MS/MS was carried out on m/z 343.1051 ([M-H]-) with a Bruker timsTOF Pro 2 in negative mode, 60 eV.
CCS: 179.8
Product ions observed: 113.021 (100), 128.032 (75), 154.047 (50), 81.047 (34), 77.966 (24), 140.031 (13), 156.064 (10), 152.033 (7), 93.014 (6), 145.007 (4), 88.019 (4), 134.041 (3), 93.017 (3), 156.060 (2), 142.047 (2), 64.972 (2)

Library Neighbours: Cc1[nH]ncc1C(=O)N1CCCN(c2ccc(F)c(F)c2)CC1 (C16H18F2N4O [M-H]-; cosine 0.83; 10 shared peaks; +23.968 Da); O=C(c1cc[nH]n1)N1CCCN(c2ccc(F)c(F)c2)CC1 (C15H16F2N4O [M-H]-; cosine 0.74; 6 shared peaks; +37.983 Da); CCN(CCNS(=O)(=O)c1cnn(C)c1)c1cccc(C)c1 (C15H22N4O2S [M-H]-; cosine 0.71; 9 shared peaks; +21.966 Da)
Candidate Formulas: C14H18F2N4O2S (+1.5 ppm), C17H12N8O (-3.0 ppm), C10H18F2N4O7 (-5.8 ppm), C21H22Cl2 (+7.3 ppm); 83 CHNOPSFCl formulas within 10 ppm
Formula: C14H18F2N4O2S
Smiles: CCN(CCNS(=O)(=O)c1cnn(C)c1)c1ccc(F)c(F)c1
